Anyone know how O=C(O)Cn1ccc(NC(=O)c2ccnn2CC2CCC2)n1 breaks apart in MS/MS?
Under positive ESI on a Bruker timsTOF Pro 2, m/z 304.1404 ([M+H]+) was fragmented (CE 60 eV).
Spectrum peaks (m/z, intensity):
79.0295,4 [C4H3N2+]|80.0382,3 [C4H4N2+]|81.0453,5 [C4H5N2+]|94.0407,5 [C4H4N3+]|95.0250,100 [C4H3N2O+]|96.0563,59 [C4H6N3+]|122.0355,5 [C5H4N3O+]|142.0611,3 [C5H8N3O2+]|144.0563,5 [C8H6N3+]|160.0616,3 [C7H6N5+]|218.0681,4 [C9H8N5O2+]
